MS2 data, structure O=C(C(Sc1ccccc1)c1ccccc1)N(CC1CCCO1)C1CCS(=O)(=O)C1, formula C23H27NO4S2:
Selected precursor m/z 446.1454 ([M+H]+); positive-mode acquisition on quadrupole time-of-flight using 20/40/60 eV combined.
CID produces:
strong (>30%): 199.059
medium (5-30%): 91.055 166.079 197.043 218.086 220.102 336.128 337.135 446.147
weak (<5%): 99.069 165.071 184.035 272.166
CCS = 199.8
